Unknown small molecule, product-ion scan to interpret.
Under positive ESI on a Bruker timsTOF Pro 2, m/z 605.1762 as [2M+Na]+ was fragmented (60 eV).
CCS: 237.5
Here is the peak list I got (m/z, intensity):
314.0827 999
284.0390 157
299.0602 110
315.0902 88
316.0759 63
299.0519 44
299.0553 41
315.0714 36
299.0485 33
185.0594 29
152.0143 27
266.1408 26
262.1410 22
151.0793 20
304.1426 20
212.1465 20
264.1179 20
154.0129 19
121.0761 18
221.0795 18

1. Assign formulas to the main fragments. 314.0827 C15H17NNaO3S+
2. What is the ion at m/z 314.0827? C15H17NNaO3S+
3. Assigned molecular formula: C15H17NO3S
4. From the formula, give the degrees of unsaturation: 8
5. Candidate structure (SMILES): COc1ccc(OC)c(CNC(=O)Cc2cccs2)c1
